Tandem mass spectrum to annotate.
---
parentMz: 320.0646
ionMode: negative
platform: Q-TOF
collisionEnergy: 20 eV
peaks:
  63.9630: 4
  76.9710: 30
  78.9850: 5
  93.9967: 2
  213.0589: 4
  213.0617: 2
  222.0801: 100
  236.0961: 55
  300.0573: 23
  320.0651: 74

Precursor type [M-H]-; M(neutral) = 320.0646 + 1.0073 = 321.0719 Da.
Formula: C12H17ClFN3O2S, +1.5 ppm, RDBE 5 (one of 74 candidates at 10 ppm).
Identify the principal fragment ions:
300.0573 C12H15ClN3O2S-, loss of hydrogen fluoride (FH)
222.0801 C11H13ClN3-, loss of CH3FO2S
213.0589 C10H11ClFN2-, loss of C2H5NO2S
78.9850 CH3O2S-, loss of C11H13ClFN3
76.9710 CHO2S-, loss of C11H15ClFN3
63.9630 O2S-, loss of C12H16ClFN3
Fragments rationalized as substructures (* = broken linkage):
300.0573 *c1cc(Cl)cnc1N1CCCC(CNS(C)(=O)=O)C1
222.0801 *NCC1CCCN(c2ncc(Cl)cc2*)C1
213.0589 *C1CCCN(c2ncc(Cl)cc2F)C1
78.9850 *S(C)(=O)=O
Compound: N-{[1-(5-chloro-3-fluoropyridin-2-yl)piperidin-3-yl]methyl}methanesulfonamide. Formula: C12H17ClFN3O2S. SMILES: CS(=O)(=O)NCC1CCCN(c2ncc(Cl)cc2F)C1.
